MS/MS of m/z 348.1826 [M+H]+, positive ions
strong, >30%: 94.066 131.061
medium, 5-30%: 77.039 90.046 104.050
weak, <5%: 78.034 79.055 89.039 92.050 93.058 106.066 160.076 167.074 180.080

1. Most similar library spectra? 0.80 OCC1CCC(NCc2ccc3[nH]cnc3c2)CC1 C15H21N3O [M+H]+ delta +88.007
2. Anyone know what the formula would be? C20H21N5O
3. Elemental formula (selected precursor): C20H22N5O+
4. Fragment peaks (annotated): 104.050 C7H6N+, 94.066 C6H8N+, 93.058 C6H7N+, 92.050 C6H6N+, 90.046 C7H6+, 89.039 C7H5+, 77.039 C6H5+
5. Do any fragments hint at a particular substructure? 77.039 = phenyl
6. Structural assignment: O=C(Cc1ccc(-n2cnnn2)cc1)N(c1ccccc1)C1CCCC1
7. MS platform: Bruker timsTOF Pro 2
8. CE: 60 eV
9. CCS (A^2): 201.2
